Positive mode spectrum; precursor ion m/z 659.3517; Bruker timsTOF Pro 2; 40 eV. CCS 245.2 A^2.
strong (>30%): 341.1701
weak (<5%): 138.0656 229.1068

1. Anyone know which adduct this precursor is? [2M+Na]+
2. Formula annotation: C15H22N6O2
3. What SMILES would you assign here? O=C(CCCn1cncn1)N1CCCC1c1noc(C(C)C)n1
4. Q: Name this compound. 1-{2-[5-(propan-2-yl)-1,2,4-oxadiazol-3-yl]pyrrolidin-1-yl}-4-(1H-1,2,4-triazol-1-yl)butan-1-one
